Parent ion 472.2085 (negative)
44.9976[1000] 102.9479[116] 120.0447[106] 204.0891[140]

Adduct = [M+HCOO]-
Formula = C23H29N3O5
Rdbe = 11
Groups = lactam, methoxy, urea, benzene ring
Smiles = CCOc1ccc(N2CC(CNC(=O)NCc3ccc(OC)c(OC)c3)CC2=O)cc1
Instrument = Orbitrap ID-X
Collision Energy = NCE 60
